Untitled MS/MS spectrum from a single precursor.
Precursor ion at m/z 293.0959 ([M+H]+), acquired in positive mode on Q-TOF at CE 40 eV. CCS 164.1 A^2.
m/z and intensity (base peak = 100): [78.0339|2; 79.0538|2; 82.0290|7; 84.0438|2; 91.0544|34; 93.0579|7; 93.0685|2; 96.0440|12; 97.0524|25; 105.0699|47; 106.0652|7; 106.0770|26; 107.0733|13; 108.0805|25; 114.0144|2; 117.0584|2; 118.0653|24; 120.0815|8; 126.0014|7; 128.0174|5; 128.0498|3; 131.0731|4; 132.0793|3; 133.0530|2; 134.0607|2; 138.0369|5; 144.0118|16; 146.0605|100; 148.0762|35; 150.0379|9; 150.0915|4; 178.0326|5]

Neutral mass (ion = [M+H]+): 293.0959 - 1.0073 = 292.0886 Da.
Taking C14H16N2O3S from the 48 candidates at 10 ppm (+1.6 ppm error, RDBE 8).
MS2 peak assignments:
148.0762 C9H10NO+, loss of C5H7NO2S
146.0605 C9H8NO+, loss of C5H9NO2S
108.0805 C7H10N+, loss of C7H7NO3S
97.0524 C5H7NO+, loss of C9H10NO2S
91.0544 C7H7+, loss of C7H10N2O3S
For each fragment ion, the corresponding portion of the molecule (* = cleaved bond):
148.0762 *CC(=O)Nc1ccc(C)cc1
146.0605 *CC(=O)Nc1ccc(C)cc1
108.0805 *Nc1ccc(C)cc1
97.0524 *Cc1cc(C)on1
The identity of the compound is Cc1ccc(NC(=O)CS(=O)Cc2cc(C)on2)cc1, formula C14H16N2O3S.
